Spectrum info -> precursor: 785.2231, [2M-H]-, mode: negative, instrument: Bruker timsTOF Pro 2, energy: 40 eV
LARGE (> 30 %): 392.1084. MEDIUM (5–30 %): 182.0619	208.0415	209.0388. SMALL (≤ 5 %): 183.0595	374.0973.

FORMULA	C18H20FN3O4S
FRAGMENTS	392.1084 C18H19FN3O4S-, 209.0388 C9H9N2O2S-, 208.0415 C10H7FNO3-, 182.0619 C9H9FNO2-
SMILES	C(c1ccc(F)cc1)C(NC(=O)Cc1csc(NC(=O)C(C)C)n1)C(=O)O
